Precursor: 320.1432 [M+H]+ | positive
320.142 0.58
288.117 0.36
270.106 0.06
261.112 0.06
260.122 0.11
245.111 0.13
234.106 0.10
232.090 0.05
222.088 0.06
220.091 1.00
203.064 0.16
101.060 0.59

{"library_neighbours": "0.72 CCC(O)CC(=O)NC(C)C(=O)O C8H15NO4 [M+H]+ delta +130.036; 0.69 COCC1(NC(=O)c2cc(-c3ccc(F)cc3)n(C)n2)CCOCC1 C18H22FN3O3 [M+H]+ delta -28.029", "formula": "C16H21N3O2S", "fragments": "288.117 C15H18N3OS+, 220.091 C11H14N3S+, 101.060 C5H9O2+", "smiles": "COC(=O)CCCNc1ncnc2sc3c(c12)CCCCC3", "instrument": "Bruker timsTOF Pro 2", "collision_energy": "40 eV", "ccs": "173.6"}
